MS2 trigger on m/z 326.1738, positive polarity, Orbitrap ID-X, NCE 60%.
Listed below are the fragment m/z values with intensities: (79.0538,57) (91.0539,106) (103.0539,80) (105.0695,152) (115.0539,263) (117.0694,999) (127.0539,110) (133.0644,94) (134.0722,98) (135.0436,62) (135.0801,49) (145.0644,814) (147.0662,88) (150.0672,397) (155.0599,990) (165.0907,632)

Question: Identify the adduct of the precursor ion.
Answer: [M+H]+
Question: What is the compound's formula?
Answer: C20H23NO3
Question: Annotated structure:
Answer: COc1ccc(CCNC(=O)C2CC2c2ccccc2)cc1OC
